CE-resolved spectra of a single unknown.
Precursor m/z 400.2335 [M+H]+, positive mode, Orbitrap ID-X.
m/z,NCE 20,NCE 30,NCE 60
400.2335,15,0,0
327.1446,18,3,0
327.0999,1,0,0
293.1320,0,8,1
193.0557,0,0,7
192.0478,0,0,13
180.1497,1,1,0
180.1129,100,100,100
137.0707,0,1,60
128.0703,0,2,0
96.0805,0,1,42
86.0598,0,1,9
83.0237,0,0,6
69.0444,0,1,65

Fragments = 327.1446 C17H19N4O3+, 180.1129 C9H14N3O+, 137.0707 C7H9N2O+, 96.0805 C6H10N+, 69.0444 C3H5N2+
Formula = C21H29N5O3
Smiles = Cc1noc(C2CCN(CC(=O)Nc3ccccc3C(=O)NCC(C)C)CC2)n1
